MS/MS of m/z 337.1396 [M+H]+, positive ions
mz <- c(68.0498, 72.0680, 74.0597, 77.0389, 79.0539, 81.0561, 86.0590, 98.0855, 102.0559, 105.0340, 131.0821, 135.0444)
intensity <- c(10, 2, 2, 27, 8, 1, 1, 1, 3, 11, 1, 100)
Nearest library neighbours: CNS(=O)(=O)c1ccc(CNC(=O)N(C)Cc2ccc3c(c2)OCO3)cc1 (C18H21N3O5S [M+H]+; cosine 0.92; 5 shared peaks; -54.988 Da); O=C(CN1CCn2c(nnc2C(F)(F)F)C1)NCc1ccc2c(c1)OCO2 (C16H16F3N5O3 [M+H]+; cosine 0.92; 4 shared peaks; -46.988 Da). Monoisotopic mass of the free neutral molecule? 336.1321. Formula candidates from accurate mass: C16H20N2O6 (+0.6 ppm), C14H17FN6O3 (-6.8 ppm), C16H20F4O3 (-7.5 ppm), C12H21F5N2OS (+8.5 ppm), C9H20F4N6OS (-9.6 ppm); 65 CHNOPSFCl formulas within 10 ppm. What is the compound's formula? C16H20N2O6. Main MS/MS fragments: 135.0444 C8H7O2+, 105.0340 C7H5O+, 77.0389 C6H5+. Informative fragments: 135.0444 = methylenedioxybenzyl or methoxybenzoyl; 77.0389 = phenyl. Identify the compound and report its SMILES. CN(CC(=O)O)C1CN(C(=O)Cc2ccc3c(c2)OCO3)CC1O. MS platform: Bruker timsTOF Pro 2. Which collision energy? 60 eV. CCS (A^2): 175.9.
